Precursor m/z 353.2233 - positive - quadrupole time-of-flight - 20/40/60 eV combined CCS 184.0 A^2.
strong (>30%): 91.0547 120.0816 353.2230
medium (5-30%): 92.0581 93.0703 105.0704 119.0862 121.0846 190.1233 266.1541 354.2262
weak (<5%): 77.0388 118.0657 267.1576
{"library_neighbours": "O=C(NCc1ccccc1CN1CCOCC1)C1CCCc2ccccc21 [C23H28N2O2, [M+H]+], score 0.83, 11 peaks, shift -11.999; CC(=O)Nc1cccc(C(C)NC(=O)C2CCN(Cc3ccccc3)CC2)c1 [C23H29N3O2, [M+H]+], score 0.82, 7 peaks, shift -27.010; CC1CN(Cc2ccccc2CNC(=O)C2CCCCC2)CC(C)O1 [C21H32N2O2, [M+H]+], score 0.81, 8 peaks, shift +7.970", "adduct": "[M+H]+", "formula": "C22H28N2O2", "diagnostic_ions": "91.0547 = benzyl/tropylium, 77.0388 = phenyl", "smiles": "CCC(C(=O)NCc1ccccc1CN1CCOCC1)c1ccccc1"}
